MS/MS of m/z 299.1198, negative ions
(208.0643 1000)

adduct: [M-H]-
candidate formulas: C9H21FN4O4S (+1.1 ppm), C12H18ClFN6 (+1.8 ppm), C20H16N2O (+2.7 ppm), C19H21ClO (-3.4 ppm), C14H18F2N2O3 (-4.9 ppm); 21 CHNOPSFCl formulas within 5 ppm
formula: C20H16N2O
name: 2-[4-(benzyloxy)phenyl]-1H-benzimidazole
smiles: c1ccc(COc2ccc(-c3nc4ccccc4[nH]3)cc2)cc1
instrument: Orbitrap ID-X
collision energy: NCE 30
